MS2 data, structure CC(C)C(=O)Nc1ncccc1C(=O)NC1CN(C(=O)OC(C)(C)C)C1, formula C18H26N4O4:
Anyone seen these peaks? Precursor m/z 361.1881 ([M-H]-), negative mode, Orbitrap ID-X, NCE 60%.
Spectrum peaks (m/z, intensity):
peak_mz = [41.998, 57.034, 73.065, 93.045, 118.040, 160.050, 162.066, 187.061, 188.081]
int = [100, 53, 16, 16, 31, 6, 23, 9, 15]
